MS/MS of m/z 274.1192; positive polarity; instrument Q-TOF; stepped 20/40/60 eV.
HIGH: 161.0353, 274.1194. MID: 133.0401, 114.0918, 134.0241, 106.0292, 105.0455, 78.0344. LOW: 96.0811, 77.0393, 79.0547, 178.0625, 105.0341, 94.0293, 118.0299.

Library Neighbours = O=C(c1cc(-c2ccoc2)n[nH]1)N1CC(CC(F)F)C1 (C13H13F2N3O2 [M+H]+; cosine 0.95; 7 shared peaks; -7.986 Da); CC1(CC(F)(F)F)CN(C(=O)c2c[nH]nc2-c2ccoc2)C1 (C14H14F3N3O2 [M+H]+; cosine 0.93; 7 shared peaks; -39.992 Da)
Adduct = [M+H]+
Candidate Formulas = C11H16FN3O4 (-2.1 ppm), C14H15N3O3 (+2.1 ppm), C6H20ClN7OS (-7.1 ppm); 24 CHNOPSFCl formulas within 10 ppm
Formula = C14H15N3O3
Fragments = 161.0353 C8H5N2O2+, 133.0401 C7H5N2O+, 114.0918 C6H12NO+, 106.0292 C6H4NO+, 105.0455 C6H5N2+, 78.0344 C5H4N+
Smiles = o1ccc(-c2cc(C(=O)N3CC4C(CO)C4C3)[nH]n2)c1
